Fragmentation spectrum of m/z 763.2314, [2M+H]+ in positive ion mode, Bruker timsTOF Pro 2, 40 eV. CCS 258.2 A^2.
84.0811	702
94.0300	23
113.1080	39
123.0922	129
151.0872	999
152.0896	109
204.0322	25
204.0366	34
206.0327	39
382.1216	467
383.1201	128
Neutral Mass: 381.1123
Formula: C17H21Cl2N5O
Smiles: CC(Cc1c(Cl)cccc1Cl)NC(=O)c1cn(CC2CCCN2)nn1
Name: N-[1-(2,6-dichlorophenyl)propan-2-yl]-1-[(pyrrolidin-2-yl)methyl]-1H-1,2,3-triazole-4-carboxamide
